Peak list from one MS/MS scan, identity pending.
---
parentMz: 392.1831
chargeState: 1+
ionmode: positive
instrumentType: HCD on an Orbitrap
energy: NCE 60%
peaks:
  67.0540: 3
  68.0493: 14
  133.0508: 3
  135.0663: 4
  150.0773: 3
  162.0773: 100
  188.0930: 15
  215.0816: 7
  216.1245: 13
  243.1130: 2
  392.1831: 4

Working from [M+H]+: M = 392.1831 - 1.0073 = 391.1758 Da.
Neutral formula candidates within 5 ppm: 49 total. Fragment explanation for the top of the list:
C20H21N7O2 +0.4 ppm, 100%
C15H24F3N7S -2.0 ppm, 100%
C17H22FN7O3 -2.5 ppm, 100%
C15H21F4N7O +3.7 ppm, 94%
Coverage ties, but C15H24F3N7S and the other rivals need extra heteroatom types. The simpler C20H21N7O2 is right (+0.4 ppm; RDBE 14).
Fragment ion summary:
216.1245 C11H14N5+, loss of C9H8N2O2
215.0816 C12H11N2O2+, loss of C8H11N5
188.0930 C9H10N5+, loss of C11H12N2O2
162.0773 C7H8N5+, loss of C13H14N2O2
150.0773 C6H8N5+, loss of C14H14N2O2
135.0663 C6H7N4+, loss of C14H15N3O2
68.0493 C4H6N+, loss of C16H16N6O2
The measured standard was 1-[1-(7-methyl-7H-purin-6-yl)piperidin-4-yl]-3-phenylimidazolidine-2,4-dione (C20H21N7O2), SMILES Cn1cnc2ncnc(N3CCC(N4CC(=O)N(c5ccccc5)C4=O)CC3)c21.
